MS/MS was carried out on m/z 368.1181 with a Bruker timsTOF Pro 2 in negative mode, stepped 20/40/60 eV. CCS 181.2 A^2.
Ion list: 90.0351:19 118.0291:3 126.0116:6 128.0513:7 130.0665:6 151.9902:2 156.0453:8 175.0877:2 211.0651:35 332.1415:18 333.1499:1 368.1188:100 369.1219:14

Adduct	[M-H]-
Formula	C20H20ClN3O2
Smiles	CC(C)NC(=O)c1ccc(Cl)c(NC(=O)Cc2c[nH]c3ccccc23)c1
